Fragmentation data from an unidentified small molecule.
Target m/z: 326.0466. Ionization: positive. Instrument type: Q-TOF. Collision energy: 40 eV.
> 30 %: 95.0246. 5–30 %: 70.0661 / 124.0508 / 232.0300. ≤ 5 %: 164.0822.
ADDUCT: [M+H]+
FORMULA: C14H13Cl2N3O2
SMILES: O=C(c1cn[nH]c1)N1CCC(Oc2ccc(Cl)c(Cl)c2)C1
NAME: 4-[3-(3,4-dichlorophenoxy)pyrrolidine-1-carbonyl]-1H-pyrazole
